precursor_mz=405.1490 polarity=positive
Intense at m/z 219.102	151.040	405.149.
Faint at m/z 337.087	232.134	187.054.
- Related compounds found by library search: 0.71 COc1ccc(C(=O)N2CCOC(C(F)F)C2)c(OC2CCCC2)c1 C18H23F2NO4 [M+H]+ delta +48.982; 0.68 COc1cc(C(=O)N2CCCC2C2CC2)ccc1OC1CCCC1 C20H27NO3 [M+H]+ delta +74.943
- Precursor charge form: [M+H]+
- Which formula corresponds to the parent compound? C20H24N2O5S
- What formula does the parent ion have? C20H25N2O5S+
- Top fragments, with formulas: 219.102 C13H15O3+, 151.040 C8H7O3+
- What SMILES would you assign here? COC(=O)Cc1csc(N(C)C(=O)c2ccc(OC3CCCC3)c(OC)c2)n1
- Instrument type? Bruker timsTOF Pro 2
- Collision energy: 20 eV
- CCS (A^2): 205.7
